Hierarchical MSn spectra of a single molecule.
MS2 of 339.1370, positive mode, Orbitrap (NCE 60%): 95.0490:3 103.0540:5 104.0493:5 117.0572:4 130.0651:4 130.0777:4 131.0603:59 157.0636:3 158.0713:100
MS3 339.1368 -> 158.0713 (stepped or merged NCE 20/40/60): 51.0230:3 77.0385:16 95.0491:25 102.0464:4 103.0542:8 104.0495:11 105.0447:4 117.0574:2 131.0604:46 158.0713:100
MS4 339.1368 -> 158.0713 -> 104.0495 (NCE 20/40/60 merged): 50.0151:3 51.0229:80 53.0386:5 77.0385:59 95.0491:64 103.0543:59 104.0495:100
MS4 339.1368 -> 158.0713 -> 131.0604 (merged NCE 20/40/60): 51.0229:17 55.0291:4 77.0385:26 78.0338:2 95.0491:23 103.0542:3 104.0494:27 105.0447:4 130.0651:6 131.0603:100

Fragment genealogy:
C19H20ClN4+ -(C10H12ClN)-> C9H8N3+ -(C2H2N2)-> C7H6N+
C19H20ClN4+ -(C10H12ClN)-> C9H8N3+ -(CHN)-> C8H7N2+
ADDUCT	[M+H]+
FORMULA	C19H19ClN4
SMILES	Clc1cccc(C2(CNC(c3ccccc3)c3ncn[nH]3)CC2)c1
